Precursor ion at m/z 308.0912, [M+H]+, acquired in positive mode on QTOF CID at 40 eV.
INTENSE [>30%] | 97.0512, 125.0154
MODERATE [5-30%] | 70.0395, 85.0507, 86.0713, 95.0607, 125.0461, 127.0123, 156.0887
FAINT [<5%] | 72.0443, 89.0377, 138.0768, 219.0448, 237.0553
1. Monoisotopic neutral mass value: 307.0836
2. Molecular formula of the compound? C13H14ClN5O2
3. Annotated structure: CNC(=O)Cn1cnc(NC(=O)Cc2ccc(Cl)cc2)n1
